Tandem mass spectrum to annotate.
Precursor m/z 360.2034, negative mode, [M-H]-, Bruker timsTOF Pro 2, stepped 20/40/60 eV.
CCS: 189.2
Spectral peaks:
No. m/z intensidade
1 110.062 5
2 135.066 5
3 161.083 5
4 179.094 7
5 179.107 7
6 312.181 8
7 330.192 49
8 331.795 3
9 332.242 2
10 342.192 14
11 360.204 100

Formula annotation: C18H27N5O3
Resolved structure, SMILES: CN(C)c1cc(N2CC(O)CC2CNC(=O)CC2=CCOCC2)ncn1
